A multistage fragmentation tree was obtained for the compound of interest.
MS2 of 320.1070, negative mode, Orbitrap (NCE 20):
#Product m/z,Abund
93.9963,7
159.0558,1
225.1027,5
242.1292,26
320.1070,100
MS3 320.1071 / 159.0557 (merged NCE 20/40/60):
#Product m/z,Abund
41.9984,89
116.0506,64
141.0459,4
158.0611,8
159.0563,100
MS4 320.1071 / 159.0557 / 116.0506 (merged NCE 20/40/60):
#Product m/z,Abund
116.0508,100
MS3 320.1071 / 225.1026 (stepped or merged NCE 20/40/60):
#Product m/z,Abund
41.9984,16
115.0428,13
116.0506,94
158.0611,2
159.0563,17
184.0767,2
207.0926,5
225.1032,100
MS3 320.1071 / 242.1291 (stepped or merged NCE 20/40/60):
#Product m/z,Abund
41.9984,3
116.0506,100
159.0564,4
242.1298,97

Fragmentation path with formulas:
C15H18N3O3S-, minus C6H11NO2S gives C9H7N2O-, minus CHNO gives C8H6N-
C15H18N3O3S-, minus CH5NO2S gives C14H13N2O-
C15H18N3O3S-, minus CH2O2S gives C14H16N3O-
ADDUCT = [M-H]-
FORMULA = C15H19N3O3S
SMILES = CS(=O)(=O)N1CCCC(NC(=O)c2cc3ccccc3[nH]2)C1
